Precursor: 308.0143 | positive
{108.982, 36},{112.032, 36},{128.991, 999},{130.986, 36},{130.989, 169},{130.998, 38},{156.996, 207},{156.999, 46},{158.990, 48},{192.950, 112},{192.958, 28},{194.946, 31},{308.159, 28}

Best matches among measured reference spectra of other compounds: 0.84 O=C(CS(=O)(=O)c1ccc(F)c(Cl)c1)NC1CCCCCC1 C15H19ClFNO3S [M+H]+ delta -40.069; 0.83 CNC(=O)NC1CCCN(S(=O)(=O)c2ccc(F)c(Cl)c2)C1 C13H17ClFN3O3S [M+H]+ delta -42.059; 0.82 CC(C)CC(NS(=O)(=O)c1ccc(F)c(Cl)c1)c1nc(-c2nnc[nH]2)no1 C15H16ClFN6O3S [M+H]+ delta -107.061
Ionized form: [M+H]+
Give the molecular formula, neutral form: C11H11ClFNO4S
Deduce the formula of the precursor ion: C11H12ClFNO4S+
Substructure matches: carboxylic acid, sulfonamide, benzene ring, pyrrolidine, aryl fluoride, aryl chloride
Which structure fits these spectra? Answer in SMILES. O=C(O)C1CCCN1S(=O)(=O)c1ccc(F)c(Cl)c1
MS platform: Bruker timsTOF Pro 2
CE: 40 eV
CCS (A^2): 157.5
